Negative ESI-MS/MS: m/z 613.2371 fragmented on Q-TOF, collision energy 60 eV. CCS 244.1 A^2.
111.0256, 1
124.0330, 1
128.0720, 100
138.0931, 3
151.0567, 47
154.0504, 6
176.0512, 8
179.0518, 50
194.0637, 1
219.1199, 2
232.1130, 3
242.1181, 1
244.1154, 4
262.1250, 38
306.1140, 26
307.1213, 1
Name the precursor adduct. [2M-H]-
Mass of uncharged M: 307.1220
Which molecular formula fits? C16H18FNO4
What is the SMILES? O=C(NC(CC1CC1)C(=O)O)C1COc2cc(F)ccc2C1
